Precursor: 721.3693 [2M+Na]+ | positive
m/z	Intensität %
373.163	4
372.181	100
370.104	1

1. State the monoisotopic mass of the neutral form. 349.1903
2. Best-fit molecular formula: C20H23N5O
3. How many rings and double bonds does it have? 12
4. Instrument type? Bruker timsTOF Pro 2
5. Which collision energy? 20 eV
6. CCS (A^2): 280.1
